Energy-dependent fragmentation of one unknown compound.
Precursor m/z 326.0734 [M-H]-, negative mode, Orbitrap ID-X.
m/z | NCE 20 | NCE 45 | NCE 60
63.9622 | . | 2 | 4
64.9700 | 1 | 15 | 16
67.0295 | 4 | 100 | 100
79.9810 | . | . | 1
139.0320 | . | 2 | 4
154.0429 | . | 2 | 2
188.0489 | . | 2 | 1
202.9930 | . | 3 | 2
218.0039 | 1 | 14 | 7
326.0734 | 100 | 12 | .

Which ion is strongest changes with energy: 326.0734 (C14H17ClN3O2S-) at the low end, 67.0295 (C3H3N2-) at the high end.
Major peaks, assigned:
67.0295 C3H3N2-; 64.9700 HO2S-
Give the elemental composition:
C14H18ClN3O2S
Structure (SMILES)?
Cc1cc(S(=O)(=O)NCCCn2ccnc2)c(C)cc1Cl
